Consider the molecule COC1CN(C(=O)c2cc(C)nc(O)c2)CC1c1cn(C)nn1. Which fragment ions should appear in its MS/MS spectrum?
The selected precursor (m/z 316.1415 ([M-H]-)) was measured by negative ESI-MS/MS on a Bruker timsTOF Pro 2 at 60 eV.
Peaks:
80.0513:16[C5H6N-] 107.0375:61 108.0456:100[C6H6NO-] 119.0246:24[C6H3N2O-] 121.0525:16[C5H5N4-] 132.0448:32[C8H6NO-] 133.0404:75[C7H5N2O-] 161.0350:64[C8H5N2O2-] 162.0428:11 163.0510:17[C8H7N2O2-] 174.0436:54 175.0513:44[C9H7N2O2-] 201.0671:52[C11H9N2O2-] 203.0832:52[C11H11N2O2-] 213.0666:14 240.0781:9
Collision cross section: 173.6
